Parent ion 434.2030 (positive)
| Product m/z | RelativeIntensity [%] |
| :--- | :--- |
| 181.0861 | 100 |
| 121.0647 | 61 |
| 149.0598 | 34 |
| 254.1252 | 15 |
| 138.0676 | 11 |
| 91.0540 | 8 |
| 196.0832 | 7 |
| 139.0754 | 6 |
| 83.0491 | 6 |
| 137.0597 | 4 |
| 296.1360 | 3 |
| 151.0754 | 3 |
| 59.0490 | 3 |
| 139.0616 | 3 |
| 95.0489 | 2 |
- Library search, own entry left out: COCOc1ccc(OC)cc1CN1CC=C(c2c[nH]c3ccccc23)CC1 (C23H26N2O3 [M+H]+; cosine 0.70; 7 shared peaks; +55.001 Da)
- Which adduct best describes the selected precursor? [M+H]+
- State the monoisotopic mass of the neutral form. 433.1961
- Formula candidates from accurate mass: C18H35ClF2NO4P (-0.7 ppm), C20H27N5O6 (-0.9 ppm), C13H33ClN7O5P (-2.8 ppm), C23H26F3N3O2 (-4.6 ppm); 63 CHNOPSFCl formulas within 5 ppm
- Neutral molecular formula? C20H27N5O6
- Main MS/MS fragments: 254.1252 C10H16N5O3+; 181.0861 C10H13O3+; 149.0598 C9H9O2+; 138.0676 C8H10O2+; 121.0647 C8H9O+
- Name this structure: Sdz mks 492
- Structure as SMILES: COCCn1c(NC(CO)c2ccc(OC)c(OC)c2)nc2c1c(=O)n(C)c(=O)n2C
- Instrument: Orbitrap ID-X
- Which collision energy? stepped or merged NCE 20/30/60
